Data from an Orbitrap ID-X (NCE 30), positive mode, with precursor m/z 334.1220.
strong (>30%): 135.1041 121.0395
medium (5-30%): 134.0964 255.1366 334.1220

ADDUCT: [M+H]+
FORMULA: C16H19N3O3S
SMILES: Cc1ccc(C)c(N(CC(=O)Nc2cccnc2)S(C)(=O)=O)c1
